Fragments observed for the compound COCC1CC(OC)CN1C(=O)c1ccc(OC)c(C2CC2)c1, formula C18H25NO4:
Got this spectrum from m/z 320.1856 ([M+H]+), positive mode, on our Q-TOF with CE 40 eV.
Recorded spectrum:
[91.0554, 5.2] C7H7+
[104.0630, 2.2] C8H8+
[115.0550, 7.0] C9H7+
[117.0708, 3.2] C9H9+
[132.0576, 6.4] C9H8O+
[147.0811, 5.0] C10H11O+
[175.0761, 100.0] C11H11O2+
